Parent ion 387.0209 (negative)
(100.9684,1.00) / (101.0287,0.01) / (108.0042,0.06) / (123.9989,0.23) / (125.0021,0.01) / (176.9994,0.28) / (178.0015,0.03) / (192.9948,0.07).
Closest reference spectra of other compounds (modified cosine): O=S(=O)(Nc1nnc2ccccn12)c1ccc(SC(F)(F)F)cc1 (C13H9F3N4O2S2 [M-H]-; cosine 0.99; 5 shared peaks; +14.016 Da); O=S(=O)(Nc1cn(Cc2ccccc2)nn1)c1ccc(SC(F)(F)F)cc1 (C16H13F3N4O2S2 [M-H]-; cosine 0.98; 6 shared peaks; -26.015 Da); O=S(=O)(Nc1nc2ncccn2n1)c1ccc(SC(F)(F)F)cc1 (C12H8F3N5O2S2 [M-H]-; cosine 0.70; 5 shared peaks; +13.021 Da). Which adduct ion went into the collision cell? [M-H]-. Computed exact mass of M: 388.0276. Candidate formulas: C10H14ClF5N2O4S (-0.3 ppm), C14H11F3N4O2S2 (+1.6 ppm), C19H8F4N2OS (-3.0 ppm), C13H19Cl2FN2O2S2 (+8.4 ppm); 231 CHNOPSFCl formulas within 10 ppm. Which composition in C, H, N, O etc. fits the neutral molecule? C14H11F3N4O2S2. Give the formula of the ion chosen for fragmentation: C14H10F3N4O2S2-. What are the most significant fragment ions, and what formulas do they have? 176.9994 C7H4F3S-, 100.9684 CF3S-. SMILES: Cc1ccn2c(NS(=O)(=O)c3ccc(SC(F)(F)F)cc3)nnc2c1. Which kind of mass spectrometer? Bruker timsTOF Pro 2. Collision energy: 60 eV. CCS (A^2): 185.2.
